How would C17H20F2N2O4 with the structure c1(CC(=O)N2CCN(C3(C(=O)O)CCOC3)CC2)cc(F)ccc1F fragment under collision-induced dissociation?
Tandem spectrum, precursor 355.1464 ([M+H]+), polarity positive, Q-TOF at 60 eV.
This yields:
127.0358 100 C7H5F2+
155.1184 17 C8H15N2O+
84.0683 13 C4H8N2+
99.0919 10 C5H11N2+
112.0763 6 C6H10NO+
87.0920 5 C4H11N2+
85.0760 5 C4H9N2+
101.0201 4
83.0603 4 C4H7N2+
127.0872 4 C6H11N2O+
107.0297 3 C7H4F+
84.0440 3 C4H6NO+
